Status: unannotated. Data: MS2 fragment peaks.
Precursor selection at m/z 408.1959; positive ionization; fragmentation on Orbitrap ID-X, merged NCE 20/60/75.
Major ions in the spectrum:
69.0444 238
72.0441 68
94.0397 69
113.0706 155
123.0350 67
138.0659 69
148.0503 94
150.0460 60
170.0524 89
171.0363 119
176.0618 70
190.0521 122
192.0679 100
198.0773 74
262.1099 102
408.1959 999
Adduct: [M+H]+
Formula: C18H23F2N7O2
Smiles: CC1COCCN1c1nc(-c2cnc(N)cc2C(F)F)nc(N2CCOCC2)n1
